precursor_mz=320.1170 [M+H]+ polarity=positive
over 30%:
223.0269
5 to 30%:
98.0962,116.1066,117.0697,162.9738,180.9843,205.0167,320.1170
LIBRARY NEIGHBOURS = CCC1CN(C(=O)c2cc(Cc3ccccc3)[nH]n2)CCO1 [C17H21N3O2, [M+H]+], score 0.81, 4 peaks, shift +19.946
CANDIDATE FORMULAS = C16H18ClN3O2 (+3.0 ppm), C10H20ClF2N3O4 (-4.1 ppm), C8H23Cl2N7S (-4.8 ppm); 25 CHNOPSFCl formulas within 5 ppm
FORMULA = C16H18ClN3O2
FRAGMENTS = 205.0167 C10H6ClN2O+, 116.1066 C6H14NO+, 98.0962 C6H12N+
SMILES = CC1COCCN(C(=O)c2cc(-c3ccccc3Cl)n[nH]2)C1
INSTRUMENT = Orbitrap ID-X
COLLISION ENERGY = NCE 30%
